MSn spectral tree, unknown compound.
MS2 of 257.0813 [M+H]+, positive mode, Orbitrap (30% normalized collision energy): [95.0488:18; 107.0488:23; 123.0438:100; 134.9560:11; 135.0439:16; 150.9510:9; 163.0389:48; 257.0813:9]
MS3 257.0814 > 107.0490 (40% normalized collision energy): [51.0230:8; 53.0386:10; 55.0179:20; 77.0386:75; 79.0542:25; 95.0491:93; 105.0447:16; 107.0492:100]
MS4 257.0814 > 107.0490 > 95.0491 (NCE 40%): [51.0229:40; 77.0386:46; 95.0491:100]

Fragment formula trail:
C15H13O4+ -(C8H6O3)-> C7H7O+ -(C)-> C6H7O+
Question: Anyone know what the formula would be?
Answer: C15H12O4
Question: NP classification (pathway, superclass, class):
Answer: Shikimates and Phenylpropanoids / Isoflavonoids / Isoflavanones
Question: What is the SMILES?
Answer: O=C1c2ccc(O)cc2OCC1c1ccc(O)cc1
Question: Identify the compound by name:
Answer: s-dihydrodaidzein
Question: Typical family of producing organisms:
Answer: Fabaceae
